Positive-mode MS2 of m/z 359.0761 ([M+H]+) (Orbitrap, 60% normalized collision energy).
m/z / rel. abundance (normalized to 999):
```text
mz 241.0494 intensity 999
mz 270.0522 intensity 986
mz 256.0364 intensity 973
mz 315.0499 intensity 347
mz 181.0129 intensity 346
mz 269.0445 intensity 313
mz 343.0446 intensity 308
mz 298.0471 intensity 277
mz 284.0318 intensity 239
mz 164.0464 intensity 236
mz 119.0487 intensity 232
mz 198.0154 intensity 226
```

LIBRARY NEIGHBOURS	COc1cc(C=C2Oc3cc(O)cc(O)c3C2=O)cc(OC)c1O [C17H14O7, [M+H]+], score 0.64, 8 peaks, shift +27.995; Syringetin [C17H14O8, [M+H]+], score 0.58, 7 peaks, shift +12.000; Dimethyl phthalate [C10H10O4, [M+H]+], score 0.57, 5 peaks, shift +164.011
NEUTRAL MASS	358.0689
CANDIDATE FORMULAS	C18H14O8 (-0.1 ppm), C9H11ClF4N8O (+2.2 ppm), C11H20ClFN4O2S2 (-3.4 ppm), C10H19Cl2F3N2O4 (+4.0 ppm), C14H13ClF6N2 (+4.7 ppm); 73 CHNOPSFCl formulas within 5 ppm
FORMULA	C18H14O8
FRAGMENTS	343.0446 C17H11O8+; 315.0499 C16H11O7+; 298.0471 C16H10O6+; 270.0522 C15H10O5+; 269.0445 C15H9O5+
CLASS	Phenylpropanoids and polyketides > Isoflavonoids
GROUPS	phenol, methoxy, benzene ring
SMILES	COc1cc(-c2coc3cc4c(c(O)c3c2=O)OCO4)cc(O)c1OC
NAME	Dichotomitin
MAIN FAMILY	Iridaceae
